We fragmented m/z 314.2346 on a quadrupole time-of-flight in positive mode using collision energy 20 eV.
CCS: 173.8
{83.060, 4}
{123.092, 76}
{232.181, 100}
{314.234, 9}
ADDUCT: [M+H]+
CANDIDATE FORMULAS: C18H27N5 (+2.2 ppm), C17H31NO4 (+6.4 ppm), C15H31N5S (-8.6 ppm); 6 CHNOPSFCl formulas within 10 ppm
FORMULA: C18H27N5
FRAGMENTS: 232.181 C14H22N3+; 123.092 C7H11N2+; 83.060 C4H7N2+
GROUPS: tertiary amine; pyridine; piperazine; imidazole
SMILES: CCC(c1nccn1C)N1CCN(C(C)c2cccnc2)CC1
